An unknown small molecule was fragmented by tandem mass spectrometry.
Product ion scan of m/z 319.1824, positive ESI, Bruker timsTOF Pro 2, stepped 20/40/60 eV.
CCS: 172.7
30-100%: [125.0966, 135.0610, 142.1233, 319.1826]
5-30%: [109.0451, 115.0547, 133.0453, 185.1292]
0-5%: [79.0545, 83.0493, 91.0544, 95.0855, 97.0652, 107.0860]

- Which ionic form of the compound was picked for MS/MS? [M+H]+
- Monoisotopic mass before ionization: 318.1744
- Give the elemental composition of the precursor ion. C18H24FN2O2+
- Label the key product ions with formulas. 185.1292 C9H17N2O2+; 142.1233 C8H16NO+; 135.0610 C9H8F+; 125.0966 C8H13O+; 115.0547 C9H7+
- Calculated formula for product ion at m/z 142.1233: C8H16NO+
- Any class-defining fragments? 109.0451 = fluorobenzyl, 91.0544 = benzyl/tropylium
- What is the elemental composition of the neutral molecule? C18H23FN2O2
- Which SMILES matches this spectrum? c12cc(F)ccc1CCC2NC(=O)NC1C2CCOC2C1(C)C
- Library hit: 3-{7,7-dimethyl-2-oxabicyclo[3.2.0]heptan-6-yl}-1-(6-fluoro-2,3-dihydro-1H-inden-1-yl)urea
